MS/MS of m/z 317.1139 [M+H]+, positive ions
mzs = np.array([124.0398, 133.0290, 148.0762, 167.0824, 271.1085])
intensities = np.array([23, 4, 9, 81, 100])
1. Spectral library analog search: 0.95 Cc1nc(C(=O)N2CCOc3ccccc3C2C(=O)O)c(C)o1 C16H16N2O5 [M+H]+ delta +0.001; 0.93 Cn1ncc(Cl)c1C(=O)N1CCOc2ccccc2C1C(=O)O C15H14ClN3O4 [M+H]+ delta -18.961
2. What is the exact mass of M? 316.1059
3. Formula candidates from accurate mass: C16H16N2O5 (+2.2 ppm), C16H17ClN4O (-7.8 ppm), C11H14F2N6O3 (-9.2 ppm); 59 CHNOPSFCl formulas within 10 ppm
4. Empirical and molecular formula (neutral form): C16H16N2O5
5. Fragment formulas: 271.1085 C15H15N2O3+; 167.0824 C8H11N2O2+; 148.0762 C9H10NO+; 133.0290 C8H5O2+; 124.0398 C6H6NO2+
6. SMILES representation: CCc1ocnc1C(=O)N1CCOc2ccccc2C1C(=O)O
7. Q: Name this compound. 4-(5-ethyl-1,3-oxazole-4-carbonyl)-2,3,4,5-tetrahydro-1,4-benzoxazepine-5-carboxylic acid
8. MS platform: Bruker timsTOF Pro 2
9. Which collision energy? 20 eV
10. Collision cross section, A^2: 167.7
